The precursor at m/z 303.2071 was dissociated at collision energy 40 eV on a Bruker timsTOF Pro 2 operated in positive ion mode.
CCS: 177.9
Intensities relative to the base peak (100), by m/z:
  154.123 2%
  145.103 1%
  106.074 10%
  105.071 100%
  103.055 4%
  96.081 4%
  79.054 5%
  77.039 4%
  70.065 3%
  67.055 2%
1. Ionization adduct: [M+H]+
2. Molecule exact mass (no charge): 302.1994
3. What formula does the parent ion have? C18H27N2O2+
4. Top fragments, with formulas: 105.071 C8H9+; 96.081 C6H10N+; 79.054 C6H7+
5. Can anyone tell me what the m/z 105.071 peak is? C8H9+
6. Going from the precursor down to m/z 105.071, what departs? C10H18N2O2
7. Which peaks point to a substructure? 77.039 = phenyl
8. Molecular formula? C18H26N2O2
9. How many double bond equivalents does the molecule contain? 7
10. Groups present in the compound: amide, alcohol, tertiary amine, benzene ring
11. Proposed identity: 2-{cyclopropyl[1-(hydroxymethyl)cyclobutyl]amino}-N-[(3-methylphenyl)methyl]acetamide
12. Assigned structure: OCC1(N(CC(=O)NCc2cccc(C)c2)C2CC2)CCC1
